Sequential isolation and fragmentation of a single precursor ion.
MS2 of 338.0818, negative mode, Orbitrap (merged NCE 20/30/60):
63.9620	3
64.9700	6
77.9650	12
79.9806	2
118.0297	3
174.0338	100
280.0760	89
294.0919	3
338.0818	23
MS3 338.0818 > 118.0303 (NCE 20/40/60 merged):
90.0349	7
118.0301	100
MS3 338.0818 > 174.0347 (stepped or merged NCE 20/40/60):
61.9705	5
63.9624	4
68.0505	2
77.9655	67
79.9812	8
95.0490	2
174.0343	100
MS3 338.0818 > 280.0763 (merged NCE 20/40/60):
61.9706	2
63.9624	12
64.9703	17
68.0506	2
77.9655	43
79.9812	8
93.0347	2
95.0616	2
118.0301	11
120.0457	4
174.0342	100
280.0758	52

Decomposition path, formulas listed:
C14H16N3O5S- -(C7H12N2O4S)-> C7H4NO-
C14H16N3O5S- -(C2H2O2)-> C12H14N3O3S-
Q: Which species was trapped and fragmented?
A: [M-H]-
Q: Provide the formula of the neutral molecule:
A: C14H17N3O5S
Q: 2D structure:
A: Cn1ncc(C)c1S(=O)(=O)NCc1cccc(OCC(=O)O)c1
